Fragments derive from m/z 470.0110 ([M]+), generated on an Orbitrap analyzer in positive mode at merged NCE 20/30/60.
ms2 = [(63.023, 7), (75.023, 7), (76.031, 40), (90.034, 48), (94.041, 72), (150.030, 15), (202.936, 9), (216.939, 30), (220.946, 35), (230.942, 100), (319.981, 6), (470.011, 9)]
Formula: C19H13IN5O2+
Fragments: 202.936 C6H4I+, 90.034 C6H4N+, 76.031 C6H4+
Smiles: O=[N+]([O-])c1ccc(-[n+]2nc(-c3ccccc3)nn2-c2ccc(I)cc2)cc1
Name: Iodonitrotetrazolium
